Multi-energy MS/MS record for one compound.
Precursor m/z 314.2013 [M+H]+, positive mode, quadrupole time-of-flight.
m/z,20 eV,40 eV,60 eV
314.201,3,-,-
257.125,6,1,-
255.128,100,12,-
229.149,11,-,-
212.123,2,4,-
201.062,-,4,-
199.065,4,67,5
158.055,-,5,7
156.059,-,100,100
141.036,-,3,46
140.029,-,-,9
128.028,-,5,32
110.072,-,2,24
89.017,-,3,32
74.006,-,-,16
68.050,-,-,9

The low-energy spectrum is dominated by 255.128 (C11H19N4OS+), the high-energy spectrum by 156.059 (C6H10N3S+).
1. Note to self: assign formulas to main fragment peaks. 255.128 C11H19N4OS+, 229.149 C10H21N4S+, 199.065 C7H11N4OS+, 156.059 C6H10N3S+, 128.028 C4H6N3S+
2. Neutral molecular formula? C14H27N5OS
3. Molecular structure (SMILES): CSc1nnc(CCCNC(=O)NC(C)C)n1CC(C)C
4. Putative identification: 1-{3-[4-(2-methylpropyl)-5-(methylsulfanyl)-4H-1,2,4-triazol-3-yl]propyl}-3-(propan-2-yl)urea
